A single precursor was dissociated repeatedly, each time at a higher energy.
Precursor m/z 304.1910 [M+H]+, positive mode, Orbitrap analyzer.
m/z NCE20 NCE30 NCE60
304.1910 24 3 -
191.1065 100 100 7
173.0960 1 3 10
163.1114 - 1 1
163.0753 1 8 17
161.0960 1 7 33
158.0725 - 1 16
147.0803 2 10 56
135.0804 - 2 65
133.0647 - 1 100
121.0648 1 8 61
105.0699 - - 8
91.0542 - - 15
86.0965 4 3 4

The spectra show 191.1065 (C12H15O2+) as the strongest signal at low energy, with 133.0647 (C9H9O+) taking its place at high energy.
FRAGMENTS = 191.1065 C12H15O2+; 173.0960 C12H13O+; 163.0753 C10H11O2+; 161.0960 C11H13O+; 158.0725 C11H10O+; 147.0803 C10H11O+; 135.0804 C9H11O+; 133.0647 C9H9O+
FORMULA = C18H25NO3
NAME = [4-(4-methoxyphenyl)oxan-4-yl]-piperidin-1-ylmethanone
SMILES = COc1ccc(C2(C(=O)N3CCCCC3)CCOCC2)cc1
